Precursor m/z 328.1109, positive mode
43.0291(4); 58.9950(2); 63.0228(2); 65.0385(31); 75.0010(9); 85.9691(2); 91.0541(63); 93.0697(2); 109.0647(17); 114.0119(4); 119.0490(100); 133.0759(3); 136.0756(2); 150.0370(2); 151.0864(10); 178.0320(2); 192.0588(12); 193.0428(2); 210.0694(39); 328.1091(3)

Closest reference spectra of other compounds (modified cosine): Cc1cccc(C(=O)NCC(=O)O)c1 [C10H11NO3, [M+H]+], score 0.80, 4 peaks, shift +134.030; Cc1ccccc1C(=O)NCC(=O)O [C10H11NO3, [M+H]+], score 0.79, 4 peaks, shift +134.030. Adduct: [M+H]+. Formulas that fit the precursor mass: C9H21N5O4S2 (+0.4 ppm), C17H17N3O2S (-1.6 ppm), C10H14FN9OS (+3.1 ppm); 29 CHNOPSFCl formulas within 5 ppm. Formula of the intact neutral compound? C17H17N3O2S. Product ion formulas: 210.0694 C9H12N3OS+, 119.0490 C8H7O+, 91.0541 C7H7+. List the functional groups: amide, benzene ring. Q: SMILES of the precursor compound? Cc1cccc(C(=O)NC(=S)NNC(=O)Cc2ccccc2)c1. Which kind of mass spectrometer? Orbitrap ID-X, MSn scans merged into one pseudo-MS2. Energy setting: merged NCE 15/20/40/60.
